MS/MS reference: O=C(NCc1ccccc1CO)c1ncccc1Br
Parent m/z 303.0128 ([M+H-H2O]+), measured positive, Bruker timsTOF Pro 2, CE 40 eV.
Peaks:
Intense [over 30%] at m/z 155.944 [C5H3BrN+].
Moderate [5 to 30%] at m/z 183.939 [C6H3BrNO+] 93.070 [C7H9+] 173.953.
Faint [up to 5%] at m/z 182.954 [C6H4BrN2+] 77.041 118.066 [C8H8N+] 91.054 [C7H7+].
Ion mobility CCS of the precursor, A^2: 159.8
